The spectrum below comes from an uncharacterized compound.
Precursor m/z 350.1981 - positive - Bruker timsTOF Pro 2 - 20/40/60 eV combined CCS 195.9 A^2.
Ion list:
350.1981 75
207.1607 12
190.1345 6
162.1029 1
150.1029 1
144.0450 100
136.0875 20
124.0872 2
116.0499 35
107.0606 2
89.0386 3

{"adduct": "[M+H]+", "formula": "C20H23N5O", "smiles": "Cc1cc(N2CCC(NC(=O)c3ccc4cc[nH]c4c3)CC2)nc(C)n1"}
